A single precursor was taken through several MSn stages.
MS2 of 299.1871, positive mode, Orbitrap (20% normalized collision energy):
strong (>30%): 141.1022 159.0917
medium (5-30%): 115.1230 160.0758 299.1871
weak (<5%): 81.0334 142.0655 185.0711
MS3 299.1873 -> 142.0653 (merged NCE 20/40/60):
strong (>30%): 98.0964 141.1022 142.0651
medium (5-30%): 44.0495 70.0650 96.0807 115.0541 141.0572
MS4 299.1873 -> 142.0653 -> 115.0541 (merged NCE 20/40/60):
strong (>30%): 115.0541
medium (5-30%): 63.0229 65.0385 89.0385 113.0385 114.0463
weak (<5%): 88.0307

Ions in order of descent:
C17H23N4O+ -(C7H15N3O)-> C10H8N+ -(CHN)-> C9H7+
Q: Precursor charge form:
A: [M+H]+
Q: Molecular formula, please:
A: C17H22N4O
Q: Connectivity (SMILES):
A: CN1CCCC1CNC(=O)NCc1cccc2cccnc12
